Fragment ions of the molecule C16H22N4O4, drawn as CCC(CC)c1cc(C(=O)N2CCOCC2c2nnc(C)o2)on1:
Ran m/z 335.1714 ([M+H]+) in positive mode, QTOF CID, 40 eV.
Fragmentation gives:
mass/charge|relative abundance [%]|assignment
68.0136|67|C3H2NO+
84.0449|16|C4H6NO+
85.0401|29|C3H5N2O+
86.0604|88|C4H8NO+
97.0766|13|C5H9N2+
108.0454|11|C6H6NO+
112.0404|11|C5H6NO2+
125.0355|40|C5H5N2O2+
125.0717|15|C6H9N2O+
137.0355|13|C6H5N2O2+
138.0927|32|C8H12NO+
153.0669|100|C7H9N2O2+
163.0507|18|C8H7N2O2+
166.0871|78|C9H12NO2+
181.0612|49|C8H9N2O3+
251.1390|39|C13H19N2O3+
